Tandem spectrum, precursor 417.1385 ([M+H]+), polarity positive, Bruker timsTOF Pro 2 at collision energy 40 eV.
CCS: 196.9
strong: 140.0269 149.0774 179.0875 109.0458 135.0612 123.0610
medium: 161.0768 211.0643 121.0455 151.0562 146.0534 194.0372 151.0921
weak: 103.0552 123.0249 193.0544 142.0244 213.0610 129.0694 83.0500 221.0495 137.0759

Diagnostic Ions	109.0458 = fluorobenzyl
Formula	C22H22ClFN2O3
Rdbe	12
Groups	amide; lactam; benzene ring; aryl fluoride; aryl chloride
Smiles	C1CC(C(=O)NC2CCN(c3ccccc3Cl)C2=O)(c2ccc(F)cc2)CCO1
